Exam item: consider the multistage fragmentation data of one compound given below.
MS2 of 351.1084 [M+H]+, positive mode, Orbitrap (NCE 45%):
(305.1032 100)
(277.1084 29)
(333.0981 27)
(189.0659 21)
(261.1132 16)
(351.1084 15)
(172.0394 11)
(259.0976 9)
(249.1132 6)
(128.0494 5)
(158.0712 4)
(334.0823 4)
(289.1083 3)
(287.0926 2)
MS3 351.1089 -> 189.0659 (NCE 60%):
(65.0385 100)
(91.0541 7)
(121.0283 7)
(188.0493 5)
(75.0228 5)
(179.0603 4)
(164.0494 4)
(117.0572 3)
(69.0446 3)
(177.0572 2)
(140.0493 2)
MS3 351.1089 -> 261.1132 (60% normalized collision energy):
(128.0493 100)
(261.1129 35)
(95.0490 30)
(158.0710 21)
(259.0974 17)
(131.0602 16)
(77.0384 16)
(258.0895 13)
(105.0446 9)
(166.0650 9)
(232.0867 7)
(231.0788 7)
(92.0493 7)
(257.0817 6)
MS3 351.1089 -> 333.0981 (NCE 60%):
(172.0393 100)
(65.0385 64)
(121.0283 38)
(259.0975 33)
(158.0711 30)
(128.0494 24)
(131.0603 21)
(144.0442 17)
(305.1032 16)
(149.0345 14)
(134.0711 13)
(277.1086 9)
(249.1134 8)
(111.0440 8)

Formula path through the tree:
C18H15N4O4+ -(C2H2O4)-> C16H13N4+
C18H15N4O4+ -(H2O)-> C18H13N4O3+
Formula	C18H14N4O4
Smiles	O=C(O)c1cccc(Nc2ccnc(Nc3cccc(C(=O)O)c3)n2)c1
